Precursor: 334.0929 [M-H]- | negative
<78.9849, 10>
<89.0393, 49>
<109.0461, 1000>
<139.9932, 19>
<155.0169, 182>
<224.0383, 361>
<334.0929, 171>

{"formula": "C17H18FNO3S", "smiles": "CC(NC(=O)Cc1cccc(F)c1)c1ccc(S(C)(=O)=O)cc1", "name": "2-(3-fluorophenyl)-N-[1-(4-methanesulfonylphenyl)ethyl]acetamide", "instrument": "Bruker timsTOF Pro 2", "collision_energy": "stepped 20/40/60 eV", "ccs": "180.9"}
